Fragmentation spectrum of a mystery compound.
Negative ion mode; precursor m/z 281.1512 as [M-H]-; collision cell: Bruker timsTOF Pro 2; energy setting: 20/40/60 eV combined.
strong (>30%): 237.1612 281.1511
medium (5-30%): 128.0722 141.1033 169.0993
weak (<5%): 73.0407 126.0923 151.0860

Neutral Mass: 282.1580
Formula: C14H22N2O4
Rdbe: 5
Smiles: O=C(O)CC1CCCN1C(=O)CN1CCCCCC1=O
